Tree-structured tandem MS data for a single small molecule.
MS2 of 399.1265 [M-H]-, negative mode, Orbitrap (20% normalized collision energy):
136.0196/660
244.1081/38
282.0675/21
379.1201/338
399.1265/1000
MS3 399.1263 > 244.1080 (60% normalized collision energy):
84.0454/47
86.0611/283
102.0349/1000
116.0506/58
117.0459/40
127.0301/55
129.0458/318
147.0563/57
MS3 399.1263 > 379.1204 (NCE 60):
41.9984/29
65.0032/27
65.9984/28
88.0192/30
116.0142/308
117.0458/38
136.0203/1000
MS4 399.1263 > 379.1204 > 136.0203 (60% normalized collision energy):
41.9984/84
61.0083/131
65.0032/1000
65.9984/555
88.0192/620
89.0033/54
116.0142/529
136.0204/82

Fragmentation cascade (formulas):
C20H17F2N4O3- -(C7H3F2NO)-> C13H14N3O2-
C20H17F2N4O3- -(FH)-> C20H16FN4O3- -(C13H13N3O2)-> C7H3FNO-
Formula: C20H18F2N4O3
Smiles: O=C(Cn1nc(C(=O)N2CCOCC2)c2ccccc21)Nc1ccc(F)cc1F
Name: N-(2,4-DIFLUOROPHENYL)-2-[3-(MORPHOLINE-4-CARBONYL)-1H-INDAZOL-1-YL]ACETAMIDE
